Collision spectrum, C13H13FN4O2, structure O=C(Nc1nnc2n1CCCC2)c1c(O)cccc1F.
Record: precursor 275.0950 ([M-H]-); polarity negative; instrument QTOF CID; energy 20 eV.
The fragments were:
275.0951	100	C13H12FN4O2-
227.0573	72	C11H7N4O2-
111.0254	55	C6H4FO-
255.0883	29	C13H11N4O2-
228.0751	5
